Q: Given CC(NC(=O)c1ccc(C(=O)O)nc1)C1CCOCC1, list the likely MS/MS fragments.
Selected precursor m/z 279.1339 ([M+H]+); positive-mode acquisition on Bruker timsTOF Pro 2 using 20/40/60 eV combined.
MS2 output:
67.055 [45] <C5H7+>
69.070 [126] <C5H9+>
71.049 [52] <C4H7O+>
83.086 [59] <C6H11+>
95.086 [407] <C7H11+>
113.097 [552] <C7H13O+>
156.103 [153] <C8H14NO2+>
233.129 [1000] <C13H17N2O2+>
251.139 [29] <C13H19N2O3+>
261.124 [680] <C14H17N2O3+>
279.134 [801] <C14H19N2O4+>
Collision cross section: 170.1
